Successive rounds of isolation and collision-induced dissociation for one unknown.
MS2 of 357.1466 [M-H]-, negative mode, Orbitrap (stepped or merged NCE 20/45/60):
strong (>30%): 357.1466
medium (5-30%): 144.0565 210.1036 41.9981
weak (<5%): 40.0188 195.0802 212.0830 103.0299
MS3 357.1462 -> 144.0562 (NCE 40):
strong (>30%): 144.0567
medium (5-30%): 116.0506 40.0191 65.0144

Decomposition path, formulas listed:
C20H17N6O- -(C12H11N3O)-> C8H6N3-
1. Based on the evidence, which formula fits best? C20H18N6O
2. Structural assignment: Cc1ncn(-c2ccc(NC(=O)c3cc(-c4ccccn4)n[nH]3)cc2)c1C
